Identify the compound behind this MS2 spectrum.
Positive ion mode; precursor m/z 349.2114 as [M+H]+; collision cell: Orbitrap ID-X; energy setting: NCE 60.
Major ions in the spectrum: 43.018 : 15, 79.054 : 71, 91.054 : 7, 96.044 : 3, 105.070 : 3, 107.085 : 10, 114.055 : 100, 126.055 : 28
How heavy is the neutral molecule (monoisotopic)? 348.2049
Identify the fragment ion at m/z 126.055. C6H8NO2+
Formula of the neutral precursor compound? C19H28N2O4
How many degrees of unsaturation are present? 7
Functional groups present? amide; morpholine
Annotated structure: Cc1cc(COCC(=O)N2CC(C)(C)OC3(CC4CCC3C4)C2)no1
